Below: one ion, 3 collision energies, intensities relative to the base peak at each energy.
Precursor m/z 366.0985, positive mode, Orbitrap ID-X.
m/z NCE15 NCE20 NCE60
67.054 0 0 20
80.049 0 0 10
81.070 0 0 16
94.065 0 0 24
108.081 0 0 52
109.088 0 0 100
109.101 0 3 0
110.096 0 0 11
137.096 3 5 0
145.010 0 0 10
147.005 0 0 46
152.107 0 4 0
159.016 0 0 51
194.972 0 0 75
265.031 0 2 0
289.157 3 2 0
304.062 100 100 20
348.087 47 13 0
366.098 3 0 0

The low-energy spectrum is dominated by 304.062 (C13H13F3NO2S+), the high-energy spectrum by 109.088 (C7H11N+).
Adduct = [M+H]+
Fragments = 348.087 C15H17F3NO3S+; 304.062 C13H13F3NO2S+; 194.972 C6H2F3O2S+; 110.096 C7H12N+; 109.088 C7H11N+; 108.081 C7H10N+; 94.065 C6H8N+; 81.070 C6H9+
Formula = C15H18F3NO4S
Smiles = C(C)(CC(=O)O)C1CCCN(S(=O)(=O)c2ccc(F)c(F)c2F)C1
